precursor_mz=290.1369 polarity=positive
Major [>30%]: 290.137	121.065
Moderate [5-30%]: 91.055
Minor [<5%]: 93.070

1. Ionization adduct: [M+H]+
2. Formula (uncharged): C14H18F3NO2
3. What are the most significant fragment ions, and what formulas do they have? 91.055 C7H7+
4. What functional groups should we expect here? alcohol; methoxy; tertiary amine; benzene ring; piperidine; trifluoromethyl
5. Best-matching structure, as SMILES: COc1ccccc1CN1CCC(O)(C(F)(F)F)CC1
6. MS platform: Bruker timsTOF Pro 2
7. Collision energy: 20 eV
8. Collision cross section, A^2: 158.3
